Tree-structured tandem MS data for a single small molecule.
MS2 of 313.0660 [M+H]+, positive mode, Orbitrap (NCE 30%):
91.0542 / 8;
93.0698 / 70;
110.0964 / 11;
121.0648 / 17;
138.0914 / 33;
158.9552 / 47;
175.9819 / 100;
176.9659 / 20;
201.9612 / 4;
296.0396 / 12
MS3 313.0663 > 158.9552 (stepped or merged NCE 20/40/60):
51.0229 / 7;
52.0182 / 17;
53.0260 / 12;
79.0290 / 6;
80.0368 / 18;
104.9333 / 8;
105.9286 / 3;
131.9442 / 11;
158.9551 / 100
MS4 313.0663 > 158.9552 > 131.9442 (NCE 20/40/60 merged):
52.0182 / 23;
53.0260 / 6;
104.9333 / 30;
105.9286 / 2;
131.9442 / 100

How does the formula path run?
C12H18BrN4O+ -(C8H14N2O)-> C4H4BrN2+ -(CHN)-> C3H3BrN+
formula	C12H17BrN4O
smiles	NC1CC2CC(C(=O)NCc3[nH]ncc3Br)CC12
name	rac-(1R,5R,6S)-6-amino-N-[(4-bromo-1H-pyrazol-5-yl)methyl]bicyclo[3.2.0]heptane-3-carboxamide
